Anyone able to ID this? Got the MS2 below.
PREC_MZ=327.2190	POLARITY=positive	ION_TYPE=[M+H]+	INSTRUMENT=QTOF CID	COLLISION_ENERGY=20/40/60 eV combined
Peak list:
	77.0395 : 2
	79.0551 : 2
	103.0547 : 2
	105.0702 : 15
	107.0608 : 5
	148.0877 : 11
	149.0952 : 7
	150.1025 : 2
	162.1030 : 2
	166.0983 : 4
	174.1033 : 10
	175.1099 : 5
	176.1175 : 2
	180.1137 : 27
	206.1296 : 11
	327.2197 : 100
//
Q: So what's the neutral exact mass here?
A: 326.2107
Q: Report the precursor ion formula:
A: C19H27N4O+
Q: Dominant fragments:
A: 206.1296 C11H16N3O+; 180.1137 C9H14N3O+; 105.0702 C8H9+
Q: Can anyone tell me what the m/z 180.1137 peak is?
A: C9H14N3O+
Q: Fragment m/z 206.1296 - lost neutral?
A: C8H11N
Q: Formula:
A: C19H26N4O
Q: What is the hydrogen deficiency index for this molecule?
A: 9
Q: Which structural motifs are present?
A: methoxy; tertiary amine; aniline nitrogen; benzene ring; piperazine; pyrimidine
Q: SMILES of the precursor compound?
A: COCc1nc(C)cc(N2CCN(CCc3ccccc3)CC2)n1
Q: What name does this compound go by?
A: 2-(methoxymethyl)-4-methyl-6-[4-(2-phenylethyl)piperazin-1-yl]pyrimidine
